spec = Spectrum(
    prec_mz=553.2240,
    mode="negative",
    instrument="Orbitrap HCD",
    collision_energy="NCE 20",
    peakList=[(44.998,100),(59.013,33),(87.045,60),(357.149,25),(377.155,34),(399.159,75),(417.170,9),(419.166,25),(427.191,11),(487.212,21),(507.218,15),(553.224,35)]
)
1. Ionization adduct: [M+HCOO]-
2. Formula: C27H34F2O7
3. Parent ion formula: C28H35F2O9-
4. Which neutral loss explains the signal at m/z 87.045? C24H28F2O7
5. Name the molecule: difluprednate
6. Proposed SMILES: FC12C(O)CC3(C)C(CCC3(OC(=O)CCC)C(=O)COC(C)=O)C1CC(F)C1=CC(=O)C=CC12C
